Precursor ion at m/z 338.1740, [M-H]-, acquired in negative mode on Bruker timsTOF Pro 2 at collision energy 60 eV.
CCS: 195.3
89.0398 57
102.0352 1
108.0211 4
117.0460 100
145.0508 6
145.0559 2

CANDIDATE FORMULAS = C14H30FN3OS2 (-0.5 ppm), C17H21N7O (+1.5 ppm), C12H21F4N7 (+5.4 ppm), C14H31ClN3O2P (-8.7 ppm), C16H28F3NOS (-9.1 ppm); 34 CHNOPSFCl formulas within 10 ppm
FORMULA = C17H21N7O
GROUPS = amide, benzene ring, pyrazole
SMILES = N(C(=O)C(C)n1nnc(-c2ccccc2)n1)c1cnn(C(C)(C)C)c1
